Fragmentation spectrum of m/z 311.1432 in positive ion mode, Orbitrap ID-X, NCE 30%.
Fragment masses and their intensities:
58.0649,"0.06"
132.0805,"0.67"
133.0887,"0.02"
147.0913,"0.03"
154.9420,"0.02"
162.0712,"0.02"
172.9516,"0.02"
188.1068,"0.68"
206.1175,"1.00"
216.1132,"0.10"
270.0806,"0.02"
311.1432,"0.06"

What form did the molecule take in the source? [M+H]+. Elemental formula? C15H22N2O3S. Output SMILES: CCCNS(=O)(=O)c1cc2c(cc1C)CCN2C(=O)CC. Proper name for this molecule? 5-METHYL-1-PROPANOYL-N-PROPYL-2,3-DIHYDRO-1H-INDOLE-6-SULFONAMIDE.
